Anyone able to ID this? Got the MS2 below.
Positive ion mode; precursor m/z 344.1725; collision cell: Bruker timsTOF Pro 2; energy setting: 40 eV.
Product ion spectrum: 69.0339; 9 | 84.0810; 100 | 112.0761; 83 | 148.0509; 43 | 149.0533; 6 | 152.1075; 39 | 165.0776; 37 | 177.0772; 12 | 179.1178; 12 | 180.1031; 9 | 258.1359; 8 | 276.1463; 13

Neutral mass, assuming [M+H]+: 344.1725 - 1.0073 = 343.1652 Da.
Of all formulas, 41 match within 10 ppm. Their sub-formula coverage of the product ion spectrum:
C14H22FN5O4 -1.0 ppm, 100%
C17H21N5O3 +2.3 ppm, 100%
C15H26N3O4P -2.5 ppm, 100%
C12H22ClN9O +4.8 ppm, 98%
C11H22N9O2P +5.3 ppm, 100%
Tied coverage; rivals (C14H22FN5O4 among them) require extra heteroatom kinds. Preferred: C17H21N5O3, +2.3 ppm, RDBE 10.
Can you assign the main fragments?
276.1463 C13H18N5O2+, loss of C4H4O
180.1031 C10H14NO2+, loss of C7H8N4O
179.1178 C10H15N2O+, loss of C7H7N3O2
177.0772 C8H9N4O+, loss of C9H13NO2
165.0776 C7H9N4O+, loss of C10H13NO2
152.1075 C9H14NO+, loss of C8H8N4O2
148.0509 C7H6N3O+, loss of C10H16N2O2
112.0761 C6H10NO+, loss of C11H12N4O2
84.0810 C5H10N+, loss of C12H12N4O3; tetrahydropyridinium (piperidine type)
The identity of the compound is O=C(NCc1nc(-c2ccco2)n[nH]1)C1CCCN(C(=O)C2CC2)C1, formula C17H21N5O3.
Isomers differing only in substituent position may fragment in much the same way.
